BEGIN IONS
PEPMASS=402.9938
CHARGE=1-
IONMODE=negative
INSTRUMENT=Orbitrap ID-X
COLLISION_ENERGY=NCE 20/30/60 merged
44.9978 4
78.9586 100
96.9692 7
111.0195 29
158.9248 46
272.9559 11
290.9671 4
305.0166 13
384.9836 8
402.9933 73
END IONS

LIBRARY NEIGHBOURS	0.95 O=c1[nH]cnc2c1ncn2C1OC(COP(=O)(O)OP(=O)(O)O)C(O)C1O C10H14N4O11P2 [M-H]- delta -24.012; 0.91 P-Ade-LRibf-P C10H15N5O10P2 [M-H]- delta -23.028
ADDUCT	[M-H]-
FORMULA	C9H14N2O12P2
SMILES	O=c1ccn(C2OC(COP(=O)(O)OP(=O)(O)O)C(O)C2O)c(=O)[nH]1
NAME	UDP
REPORTED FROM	Homo sapiens, Escherichia coli, Caenorhabditis elegans
